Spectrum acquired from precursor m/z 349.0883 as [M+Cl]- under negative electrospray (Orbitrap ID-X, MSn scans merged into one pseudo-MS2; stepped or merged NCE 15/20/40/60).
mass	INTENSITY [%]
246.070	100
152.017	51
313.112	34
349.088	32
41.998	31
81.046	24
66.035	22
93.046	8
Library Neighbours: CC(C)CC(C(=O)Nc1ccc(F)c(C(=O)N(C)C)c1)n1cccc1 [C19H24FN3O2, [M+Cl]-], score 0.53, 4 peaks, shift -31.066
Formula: C16H18N4OS
Precursor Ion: C16H18ClN4OS-
Smiles: O=C(CC(c1ccsc1)n1cccc1)NCCc1cnc[nH]1
